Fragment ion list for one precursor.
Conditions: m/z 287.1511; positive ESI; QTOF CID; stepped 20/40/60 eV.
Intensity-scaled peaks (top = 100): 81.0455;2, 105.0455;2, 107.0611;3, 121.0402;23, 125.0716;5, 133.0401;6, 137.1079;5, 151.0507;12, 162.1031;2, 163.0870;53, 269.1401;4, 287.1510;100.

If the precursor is [M+H]+, then M = 287.1511 - 1.0073 = 286.1438 Da.
Formula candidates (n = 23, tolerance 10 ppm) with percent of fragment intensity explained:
C12H19FN4O3 -1.0 ppm, 91%
C15H18N4O2 +3.0 ppm, 100%
C12H22N4O2S -8.8 ppm, 91%
With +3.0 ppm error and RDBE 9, C15H18N4O2 fits the fragments better than the alternatives.
Fragment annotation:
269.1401 C15H17N4O+, loss of water (H2O)
163.0870 C9H11N2O+, loss of C6H8N2O
151.0507 C7H7N2O2+, loss of C8H12N2
137.1079 C8H13N2+, loss of C7H6N2O2
133.0401 C7H5N2O+, loss of C8H14N2O
125.0716 C6H9N2O+, loss of C9H10N2O
121.0402 C6H5N2O+, loss of C9H14N2O
Each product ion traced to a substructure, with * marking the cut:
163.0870 *C(=O)c1cnn2c1CC(C)CC2
151.0507 *C(=O)Nc1c[nH]c(=O)c(C)c1
137.1079 *c1cnn2c1CC(C)CC2
125.0716 *Nc1c[nH]c(=O)c(C)c1
Candidate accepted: C(=O)(Nc1c[nH]c(=O)c(C)c1)c1cnn2c1CC(C)CC2, C15H18N4O2.
